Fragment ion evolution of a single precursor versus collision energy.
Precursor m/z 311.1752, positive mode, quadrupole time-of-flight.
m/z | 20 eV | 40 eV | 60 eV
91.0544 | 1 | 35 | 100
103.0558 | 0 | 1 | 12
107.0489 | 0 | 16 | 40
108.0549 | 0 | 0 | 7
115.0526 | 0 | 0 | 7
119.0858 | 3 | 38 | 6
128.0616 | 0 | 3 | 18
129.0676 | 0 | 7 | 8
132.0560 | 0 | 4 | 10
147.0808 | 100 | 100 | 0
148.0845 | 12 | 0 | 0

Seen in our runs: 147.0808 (C10H11O+) tops the low-energy scan, 91.0544 (C7H7+) tops the high-energy scan.
1. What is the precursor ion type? [M+H]+
2. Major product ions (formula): 147.0808 C10H11O+; 132.0560 C9H8O+; 128.0616 C10H8+; 119.0858 C9H11+; 107.0489 C7H7O+; 103.0558 C8H7+; 91.0544 C7H7+
3. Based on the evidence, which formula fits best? C19H22N2O2
4. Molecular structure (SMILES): C(N)(=O)C(c1ccccc1)N(C)Cc1ccc(OCC=C)cc1
5. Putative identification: 2-[methyl({[4-(prop-2-en-1-yloxy)phenyl]methyl})amino]-2-phenylacetamide
